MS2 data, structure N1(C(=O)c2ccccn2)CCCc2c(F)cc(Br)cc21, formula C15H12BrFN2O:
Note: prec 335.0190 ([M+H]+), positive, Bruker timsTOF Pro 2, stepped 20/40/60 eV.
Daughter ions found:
strong (>30%): 106.030 78.034
medium (5-30%): 335.020 256.100 255.094
